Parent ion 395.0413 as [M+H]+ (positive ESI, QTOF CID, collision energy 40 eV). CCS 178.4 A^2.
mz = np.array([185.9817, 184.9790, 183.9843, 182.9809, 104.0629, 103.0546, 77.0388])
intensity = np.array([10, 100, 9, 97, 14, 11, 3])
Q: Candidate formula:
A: C17H19BrN2O2S
Q: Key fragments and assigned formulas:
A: 182.9809 C8H8Br+; 104.0629 C8H8+; 103.0546 C8H7+
Q: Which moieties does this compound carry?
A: aniline nitrogen, sulfonamide, benzene ring, aryl bromide
Q: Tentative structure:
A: Cc1ccc(CNc2cccc(S(=O)(=O)NC3CC3)c2)cc1Br
Q: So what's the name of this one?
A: 3-{[(3-bromo-4-methylphenyl)methyl]amino}-N-cyclopropylbenzene-1-sulfonamide
